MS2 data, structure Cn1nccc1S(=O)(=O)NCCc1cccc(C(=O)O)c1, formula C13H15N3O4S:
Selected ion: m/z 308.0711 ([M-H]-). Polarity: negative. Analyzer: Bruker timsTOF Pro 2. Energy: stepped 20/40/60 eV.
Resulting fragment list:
intense (>30%):
308.071 [C13H14N3O4S-] 264.081 [C12H14N3O2S-]
moderate (5-30%):
160.019 145.008 [C4H5N2O2S-] 135.045 [C8H7O2-] 81.046 [C4H5N2-]
faint (<5%):
77.966 [NO2S-] 91.055 [C7H7-]
Ion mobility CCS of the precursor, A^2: 164.4
